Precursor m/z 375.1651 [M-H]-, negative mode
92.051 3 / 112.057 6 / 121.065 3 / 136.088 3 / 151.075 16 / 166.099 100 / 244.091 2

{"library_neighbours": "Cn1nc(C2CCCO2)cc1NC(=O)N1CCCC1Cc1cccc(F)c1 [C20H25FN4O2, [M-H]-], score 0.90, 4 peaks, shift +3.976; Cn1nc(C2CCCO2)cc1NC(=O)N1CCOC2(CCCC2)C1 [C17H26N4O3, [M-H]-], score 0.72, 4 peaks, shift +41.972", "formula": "C16H23F3N4O3", "smiles": "Cn1nc(C2CCCO2)cc1NC(=O)NC(CC1CCCO1)C(F)(F)F", "instrument": "Bruker timsTOF Pro 2", "collision_energy": "40 eV", "ccs": "190.8"}
